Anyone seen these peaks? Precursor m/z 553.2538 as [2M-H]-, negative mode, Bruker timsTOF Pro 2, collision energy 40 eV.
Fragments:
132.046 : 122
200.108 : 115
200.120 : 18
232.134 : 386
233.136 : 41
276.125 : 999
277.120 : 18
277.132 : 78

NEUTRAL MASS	277.1314
FRAGMENTS	276.125 C15H18NO4-, 232.134 C14H18NO2-, 132.046 C8H6NO-
FORMULA	C15H19NO4
RDBE	7
GROUPS	carboxylic acid; amide; methoxy; benzene ring; piperidine
SMILES	COCc1ccccc1C(=O)N1CCCC(C(=O)O)C1
